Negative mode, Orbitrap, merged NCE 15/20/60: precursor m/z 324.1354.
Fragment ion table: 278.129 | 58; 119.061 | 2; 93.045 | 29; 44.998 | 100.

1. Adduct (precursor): [M+HCOO]-
2. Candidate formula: C17H17N3O
3. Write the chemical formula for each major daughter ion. 278.129 C17H16N3O-
4. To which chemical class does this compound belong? Indoles and derivatives / N-alkylindoles
5. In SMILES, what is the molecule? Cn1cc(C(=O)C2CCc3nc[nH]c3C2)c2ccccc21
6. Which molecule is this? Ramosetron
